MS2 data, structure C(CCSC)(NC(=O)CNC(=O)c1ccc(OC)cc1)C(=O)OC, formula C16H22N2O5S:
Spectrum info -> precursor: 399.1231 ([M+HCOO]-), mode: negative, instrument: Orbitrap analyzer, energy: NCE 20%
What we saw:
# tall, 30-100%
150.055, 170.027, 277.099, 321.089, 353.115
# medium, 5-30%
44.998 [CHO2-]
